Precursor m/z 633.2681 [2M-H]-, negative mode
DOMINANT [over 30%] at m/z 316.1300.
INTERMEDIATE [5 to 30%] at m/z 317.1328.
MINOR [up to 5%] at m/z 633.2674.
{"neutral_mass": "317.1376", "formula": "C16H19N3O4", "fragments": "316.1300 C16H18N3O4-", "instrument": "Bruker timsTOF Pro 2", "collision_energy": "20 eV", "ccs": "252.5"}
